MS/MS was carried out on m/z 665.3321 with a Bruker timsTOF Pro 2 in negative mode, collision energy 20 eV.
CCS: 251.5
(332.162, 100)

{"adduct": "[2M-H]-", "formula": "C17H23N3O4", "precursor_ion": "C34H45N6O8-", "fragments": "332.162 C17H22N3O4-", "rdbe": "8"}
